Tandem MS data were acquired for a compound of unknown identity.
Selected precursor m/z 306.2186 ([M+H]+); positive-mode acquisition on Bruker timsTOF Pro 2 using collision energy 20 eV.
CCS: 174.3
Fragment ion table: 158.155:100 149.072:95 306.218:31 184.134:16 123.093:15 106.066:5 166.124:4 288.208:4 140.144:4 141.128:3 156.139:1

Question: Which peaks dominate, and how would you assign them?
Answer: 288.208 C17H26N3O+, 184.134 C10H18NO2+, 166.124 C10H16NO+, 158.155 C9H20NO+, 149.072 C8H9N2O+, 140.144 C9H18N+, 123.093 C7H11N2+, 106.066 C7H8N+
Question: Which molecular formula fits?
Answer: C17H27N3O2
Question: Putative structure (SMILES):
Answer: Cc1cccc(CNC(=O)N2CCCC2(CO)CC(C)C)n1
